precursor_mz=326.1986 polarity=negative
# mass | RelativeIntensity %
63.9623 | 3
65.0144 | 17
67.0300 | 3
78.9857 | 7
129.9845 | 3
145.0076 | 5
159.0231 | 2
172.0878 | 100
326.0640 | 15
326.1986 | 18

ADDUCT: [M-H]-
CANDIDATE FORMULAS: C18H25N5O (-0.1 ppm), C10H27ClFN9 (-1.0 ppm), C15H26FN5O2 (-3.6 ppm), C13H25F4N5 (+3.9 ppm); 9 CHNOPSFCl formulas within 5 ppm
FORMULA: C18H25N5O
FRAGMENTS: 172.0878 C10H10N3-; 65.0144 C3HN2-
RDBE: 9
SMILES: c1(-n2nccc2NC(=O)NC2CCN(CC)CC2)ccccc1C
INSTRUMENT: Orbitrap ID-X
COLLISION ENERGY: merged NCE 20/30/60
